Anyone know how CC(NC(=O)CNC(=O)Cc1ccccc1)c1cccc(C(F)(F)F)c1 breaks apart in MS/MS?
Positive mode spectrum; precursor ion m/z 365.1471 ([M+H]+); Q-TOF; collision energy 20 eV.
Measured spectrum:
247.106 362 C11H14F3N2O+
193.098 54 C10H13N2O2+
190.084 249 C9H11F3N+
176.071 999 C10H10NO2+
173.058 535 C9H8F3+
148.076 444
120.081 119 C8H10N+
Collision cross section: 186.8
